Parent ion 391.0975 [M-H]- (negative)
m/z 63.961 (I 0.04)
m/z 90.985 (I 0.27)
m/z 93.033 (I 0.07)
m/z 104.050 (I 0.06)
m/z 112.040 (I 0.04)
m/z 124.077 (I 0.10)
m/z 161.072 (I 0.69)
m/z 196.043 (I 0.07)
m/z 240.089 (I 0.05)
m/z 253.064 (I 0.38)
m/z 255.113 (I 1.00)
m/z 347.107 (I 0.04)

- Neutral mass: 392.1042
- What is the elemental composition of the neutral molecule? C18H20N2O6S
- functional_groups: carboxylic acid, amide, aniline nitrogen, sulfonamide, benzene ring, furan
- What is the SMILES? Cc1oc(CN(C)C(=O)c2ccc(N3CCCS3(=O)=O)cc2)cc1C(=O)O
- MS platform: Bruker timsTOF Pro 2
- CE: 40 eV
- CCS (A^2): 210.0
